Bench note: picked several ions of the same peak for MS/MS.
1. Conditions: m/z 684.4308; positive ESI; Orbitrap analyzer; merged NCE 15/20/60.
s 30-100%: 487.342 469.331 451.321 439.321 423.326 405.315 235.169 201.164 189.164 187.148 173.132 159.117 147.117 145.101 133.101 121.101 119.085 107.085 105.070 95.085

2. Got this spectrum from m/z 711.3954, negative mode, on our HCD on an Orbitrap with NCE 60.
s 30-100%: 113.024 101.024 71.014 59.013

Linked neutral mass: 666.3970 from 684.4308 as [M+NH4]+; 666.3972 from 711.3954 as [M+HCOO]-
Question: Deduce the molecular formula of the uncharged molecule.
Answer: C36H58O11
Question: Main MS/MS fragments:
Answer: from the [M+HCOO]- precursor, 113.024 C5H5O3-; 101.024 C4H5O3-; 71.014 C3H3O2-; 59.013 C2H3O2-
Question: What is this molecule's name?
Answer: 3-(Hexopyranosyloxy)-2,6,23-trihydroxyolean-12-en-28-oic acid
Question: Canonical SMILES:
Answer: CC1(C)CCC2(C(=O)O)CCC3(C)C(=CCC4C5(C)CC(O)C(OC6OC(CO)C(O)C(O)C6O)C(C)(CO)C5C(O)CC43C)C2C1
Question: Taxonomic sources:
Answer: Planchonella obovata, Madhuca longifolia
